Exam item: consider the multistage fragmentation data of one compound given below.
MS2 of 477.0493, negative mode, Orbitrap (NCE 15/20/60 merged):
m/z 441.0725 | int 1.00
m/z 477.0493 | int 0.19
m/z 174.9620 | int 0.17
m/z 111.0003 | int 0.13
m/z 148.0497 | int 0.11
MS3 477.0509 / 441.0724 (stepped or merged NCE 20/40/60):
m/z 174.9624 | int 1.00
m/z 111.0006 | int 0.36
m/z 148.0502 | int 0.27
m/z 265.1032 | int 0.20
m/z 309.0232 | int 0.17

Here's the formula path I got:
C21H21Cl2F2O4S-, minus ClH gives C21H20ClF2O4S-
Question: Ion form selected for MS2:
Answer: [M+Cl]-
Question: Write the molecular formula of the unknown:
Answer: C21H21ClF2O4S
Question: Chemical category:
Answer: Lipids and lipid-like molecules > Fatty Acyls > Fatty acids and conjugates
Question: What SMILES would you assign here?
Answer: c1(F)ccc(F)cc1C1(S(=O)(=O)c2ccc(Cl)cc2)CCC(CCC(=O)O)CC1
